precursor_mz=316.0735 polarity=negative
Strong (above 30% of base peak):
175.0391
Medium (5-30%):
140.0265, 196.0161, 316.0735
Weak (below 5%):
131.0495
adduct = [M-H]-
neutral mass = 317.0819
formula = C17H16ClNO3
precursor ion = C17H15ClNO3-
fragments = 196.0161 C9H7ClNO2-
rdbe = 10
name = 2-(3-chloro-2-methylanilino)-4-oxo-4-phenylbutanoic acid
smiles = Cc1c(Cl)cccc1NC(CC(=O)c1ccccc1)C(=O)O
instrument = Orbitrap ID-X
collision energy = NCE 15%
